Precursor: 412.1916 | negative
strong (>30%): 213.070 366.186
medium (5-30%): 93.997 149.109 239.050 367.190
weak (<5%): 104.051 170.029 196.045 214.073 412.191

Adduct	[M+HCOO]-
Formula	C18H29N3O3S
Precursor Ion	C19H30N3O5S-
Smiles	CNS(=O)(=O)c1cccc(C(C)NC(=O)NC2CCC(C)(C)CC2)c1
Instrument	Bruker timsTOF Pro 2
Collision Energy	20/40/60 eV combined
Ccs	199.8
